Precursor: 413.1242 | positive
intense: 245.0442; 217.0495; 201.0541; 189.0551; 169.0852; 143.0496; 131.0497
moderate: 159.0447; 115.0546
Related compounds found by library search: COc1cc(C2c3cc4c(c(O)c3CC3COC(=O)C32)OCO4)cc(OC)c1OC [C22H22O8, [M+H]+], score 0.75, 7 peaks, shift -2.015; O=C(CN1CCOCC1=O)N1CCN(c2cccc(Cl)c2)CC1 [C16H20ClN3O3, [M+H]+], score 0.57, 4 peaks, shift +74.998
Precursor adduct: [M+H]+
Possible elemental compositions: C15H17F5N4O4 (-0.2 ppm), C22H20O8 (+2.7 ppm), C16H13FN10O3 (+3.2 ppm), C19H25Cl2F3O2 (-3.5 ppm), C13H17FN10O3S (-5.0 ppm); 105 CHNOPSFCl formulas within 5 ppm
Which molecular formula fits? C22H20O8
Proposed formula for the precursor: C22H21O8+
Connectivity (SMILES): COc1cc(C2c3cc4c(cc3C(=O)C3COC(=O)C32)OCO4)cc(OC)c1OC
What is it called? Podophyllotoxone
Organisms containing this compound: Sinopodophyllum hexandrum, Podophyllum peltatum, Dysosma versipellis and 7 more
Which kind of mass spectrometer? Orbitrap ID-X
Collision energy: merged NCE 20/30/60
